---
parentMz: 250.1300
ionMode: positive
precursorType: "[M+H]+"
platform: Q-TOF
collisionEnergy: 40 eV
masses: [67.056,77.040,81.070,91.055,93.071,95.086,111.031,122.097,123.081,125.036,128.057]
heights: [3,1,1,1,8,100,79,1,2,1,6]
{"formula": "C11H15N5O2", "smiles": "NC(=O)c1[nH]nnc1NC(=O)CC1=CCCCC1"}
